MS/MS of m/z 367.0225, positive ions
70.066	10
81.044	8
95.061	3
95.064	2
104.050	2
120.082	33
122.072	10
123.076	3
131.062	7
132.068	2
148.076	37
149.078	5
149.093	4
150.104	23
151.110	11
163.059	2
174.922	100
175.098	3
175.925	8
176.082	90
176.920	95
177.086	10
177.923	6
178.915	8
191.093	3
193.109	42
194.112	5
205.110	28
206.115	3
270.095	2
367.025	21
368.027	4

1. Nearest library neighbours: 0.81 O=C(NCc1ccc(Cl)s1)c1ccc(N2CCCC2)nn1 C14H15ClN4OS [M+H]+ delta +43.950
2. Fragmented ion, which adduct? [M+H]+
3. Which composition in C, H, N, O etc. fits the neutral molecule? C14H15BrN4OS
4. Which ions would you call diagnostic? 70.066 = pyrrolinium (proline/pyrrolidine immonium)
5. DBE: 9
6. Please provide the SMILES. O=C(NCc1cc(Br)cs1)c1ccc(N2CCCC2)nn1
7. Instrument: Bruker timsTOF Pro 2
8. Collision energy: 40 eV
9. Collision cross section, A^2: 186.8
